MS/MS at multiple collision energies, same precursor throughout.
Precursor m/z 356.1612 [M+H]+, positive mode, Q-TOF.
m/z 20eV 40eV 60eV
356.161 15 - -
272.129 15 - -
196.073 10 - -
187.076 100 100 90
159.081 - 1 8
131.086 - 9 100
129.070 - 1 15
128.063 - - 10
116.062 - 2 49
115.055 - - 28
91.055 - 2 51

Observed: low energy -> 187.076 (C12H11O2+) base peak; high energy -> 131.086 (C10H11+) base peak.
Fragments: 272.129 C16H18NO3+, 187.076 C12H11O2+, 131.086 C10H11+, 129.070 C10H9+, 128.063 C10H8+, 116.062 C9H8+, 115.055 C9H7+
Formula: C19H21N3O4
Smiles: Cc1noc(C2CC(O)CN2C(=O)c2oc3c(C)ccc(C)c3c2C)n1
